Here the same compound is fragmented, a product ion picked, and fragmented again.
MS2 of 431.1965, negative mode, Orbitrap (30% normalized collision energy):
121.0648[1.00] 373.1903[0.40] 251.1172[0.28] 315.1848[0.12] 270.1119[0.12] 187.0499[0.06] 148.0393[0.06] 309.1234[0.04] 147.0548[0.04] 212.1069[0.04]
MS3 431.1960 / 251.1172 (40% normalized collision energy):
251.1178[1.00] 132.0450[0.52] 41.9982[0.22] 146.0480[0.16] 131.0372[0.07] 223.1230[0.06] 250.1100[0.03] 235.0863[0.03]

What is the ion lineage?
C26H27N2O4-, minus C10H12O3 gives C16H15N2O-
Precursor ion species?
[M-H]-
Proposed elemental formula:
C26H28N2O4
Write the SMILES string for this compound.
Cc1cccc(C)c1OCC(=O)Nc1cccc(NC(=O)COc2c(C)cccc2C)c1
